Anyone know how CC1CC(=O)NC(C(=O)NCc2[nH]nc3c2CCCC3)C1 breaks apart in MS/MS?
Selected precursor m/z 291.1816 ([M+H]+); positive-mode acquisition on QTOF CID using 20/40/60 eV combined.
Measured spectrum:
69.034 : 4 C4H5O+, 81.070 : 2 C6H9+, 107.061 : 15 C6H7N2+, 108.081 : 3 C7H10N+, 112.076 : 6 C6H10NO+, 135.092 : 100 C8H11N2+, 152.119 : 8 C8H14N3+, 157.098 : 3 C7H13N2O2+, 291.182 : 26 C15H23N4O2+
